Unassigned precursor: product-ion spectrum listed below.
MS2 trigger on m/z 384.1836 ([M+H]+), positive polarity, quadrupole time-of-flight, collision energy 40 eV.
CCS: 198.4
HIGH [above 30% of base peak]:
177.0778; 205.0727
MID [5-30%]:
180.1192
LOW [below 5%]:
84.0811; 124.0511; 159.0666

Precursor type [M+H]+; M(neutral) = 384.1836 - 1.0073 = 383.1763 Da.
Elemental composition C20H22FN5O2 (+1.5 ppm, RDBE 12), picked from 64 formulas within 10 ppm.
Explaining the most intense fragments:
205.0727 C9H9N4O2+, loss of C11H14FN
180.1192 C11H15FN+, loss of C9H8N4O2
Cleavage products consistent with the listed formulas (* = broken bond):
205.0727 *C(=O)CCc1nc2c(cnn2C)c(=O)[nH]1
180.1192 *N1CCC(c2ccc(F)cc2)CC1
Output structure c1cc(F)ccc1C1CCN(C(=O)CCc2nc3c(cnn3C)c(=O)[nH]2)CC1, formula C20H22FN5O2.
